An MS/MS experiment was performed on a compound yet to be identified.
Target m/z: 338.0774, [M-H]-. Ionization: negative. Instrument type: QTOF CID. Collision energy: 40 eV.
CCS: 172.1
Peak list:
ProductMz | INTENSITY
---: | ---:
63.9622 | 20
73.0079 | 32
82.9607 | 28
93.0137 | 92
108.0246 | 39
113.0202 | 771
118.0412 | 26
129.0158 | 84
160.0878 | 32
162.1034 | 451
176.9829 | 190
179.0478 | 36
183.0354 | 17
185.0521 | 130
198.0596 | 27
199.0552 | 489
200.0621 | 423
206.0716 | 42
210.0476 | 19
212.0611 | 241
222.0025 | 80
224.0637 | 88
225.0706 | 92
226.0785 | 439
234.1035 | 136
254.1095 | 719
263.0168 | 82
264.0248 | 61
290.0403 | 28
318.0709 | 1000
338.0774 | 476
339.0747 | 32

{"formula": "C15H15F2N3O2S", "smiles": "O=S(=O)(Nc1cccnc1N1CCCC1)c1ccc(F)cc1F", "name": "2,4-difluoro-N-[2-(pyrrolidin-1-yl)pyridin-3-yl]benzene-1-sulfonamide"}
